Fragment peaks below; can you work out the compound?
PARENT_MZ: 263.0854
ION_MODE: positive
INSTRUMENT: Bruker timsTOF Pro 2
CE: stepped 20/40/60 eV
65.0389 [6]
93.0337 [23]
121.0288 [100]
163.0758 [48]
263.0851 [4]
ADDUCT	[M+H]+
NEUTRAL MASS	262.0776
PRECURSOR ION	C13H15N2O2S+
FRAGMENTS	163.0758 C10H11O2+, 121.0288 C7H5O2+, 93.0337 C6H5O+, 65.0389 C5H5+
FORMULA	C13H14N2O2S
RDBE	8
GROUPS	amide, benzene ring, thiazole
SMILES	CC(C)Oc1ccc(C(=O)Nc2nccs2)cc1
